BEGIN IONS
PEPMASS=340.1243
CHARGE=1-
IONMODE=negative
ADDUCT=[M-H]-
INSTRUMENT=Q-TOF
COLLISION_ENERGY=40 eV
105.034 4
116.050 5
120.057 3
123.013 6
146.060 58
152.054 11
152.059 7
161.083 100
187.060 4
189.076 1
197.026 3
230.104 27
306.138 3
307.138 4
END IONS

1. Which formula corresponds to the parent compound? C17H19N5OS
2. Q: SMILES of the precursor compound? Cc1nn(C)c2ncc(NC(=O)CN3CCc4sccc4C3)cc12
3. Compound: N-{1,3-dimethyl-1H-pyrazolo[3,4-b]pyridin-5-yl}-2-{4H,5H,6H,7H-thieno[3,2-c]pyridin-5-yl}acetamide
